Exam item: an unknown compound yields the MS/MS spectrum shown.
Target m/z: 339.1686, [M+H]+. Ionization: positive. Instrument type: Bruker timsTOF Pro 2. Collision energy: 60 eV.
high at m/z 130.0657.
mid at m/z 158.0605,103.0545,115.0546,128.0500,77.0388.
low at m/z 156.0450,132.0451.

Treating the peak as [M+H]+ leaves a neutral of 339.1686 - 1.0073 = 338.1613 Da.
formula_candidates=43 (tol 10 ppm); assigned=C18H21F3N2O; error=+2.1 ppm; rdbe=8
Explaining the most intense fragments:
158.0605 C10H8NO+, loss of C8H14F3N
128.0500 C9H6N+, loss of C9H16F3NO
77.0388 C6H5+, loss of C12H17F3N2O; phenyl
Likely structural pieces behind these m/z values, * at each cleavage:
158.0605 *Cc1cc2ccccc2[nH]c1=O
Taken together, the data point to CCCC1(C(F)(F)F)CCCN1Cc1cc2ccccc2[nH]c1=O (C18H21F3N2O).
